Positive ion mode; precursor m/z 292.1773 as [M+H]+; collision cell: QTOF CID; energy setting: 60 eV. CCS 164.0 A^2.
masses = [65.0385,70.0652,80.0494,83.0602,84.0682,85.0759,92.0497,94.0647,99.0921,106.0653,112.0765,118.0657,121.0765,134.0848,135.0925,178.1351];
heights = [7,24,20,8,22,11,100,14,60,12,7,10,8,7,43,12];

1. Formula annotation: C14H21N5O2
2. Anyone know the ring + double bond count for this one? 7
3. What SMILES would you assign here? c1ccnc(CN2CCN(C(=O)CCNC(N)=O)CC2)c1
4. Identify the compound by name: (3-oxo-3-{4-[(pyridin-2-yl)methyl]piperazin-1-yl}propyl)urea
